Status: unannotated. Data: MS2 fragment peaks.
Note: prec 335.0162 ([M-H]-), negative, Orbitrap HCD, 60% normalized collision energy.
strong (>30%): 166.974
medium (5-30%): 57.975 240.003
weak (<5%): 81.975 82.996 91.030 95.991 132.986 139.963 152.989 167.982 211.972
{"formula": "C14H12N2O4S2", "smiles": "c1coc(C(=O)Nc2sc(C(=O)OCC)c(C)c2SC#N)c1"}
